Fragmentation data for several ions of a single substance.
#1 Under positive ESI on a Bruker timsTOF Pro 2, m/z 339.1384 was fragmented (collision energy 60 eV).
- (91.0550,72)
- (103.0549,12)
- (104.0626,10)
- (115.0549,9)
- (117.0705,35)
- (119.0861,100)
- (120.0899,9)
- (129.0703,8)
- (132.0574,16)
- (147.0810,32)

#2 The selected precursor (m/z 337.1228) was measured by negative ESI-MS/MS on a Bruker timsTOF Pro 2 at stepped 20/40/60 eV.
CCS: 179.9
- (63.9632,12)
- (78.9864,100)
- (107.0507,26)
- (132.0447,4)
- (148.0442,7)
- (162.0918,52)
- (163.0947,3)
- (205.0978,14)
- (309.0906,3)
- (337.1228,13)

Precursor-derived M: 338.1311 from 339.1384 as [M+H]+; 338.1301 from 337.1228 as [M-H]-.
{"formula": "C16H22N2O4S", "fragments": "from the [M-H]- precursor, 205.0978 C11H13N2O2-, 162.0918 C10H12NO-, 107.0507 C7H7O-, 78.9864 CH3O2S-, 63.9632 O2S-", "smiles": "Cc1cccc2c1OCCC2NC(=O)N1CCC(S(C)(=O)=O)C1"}
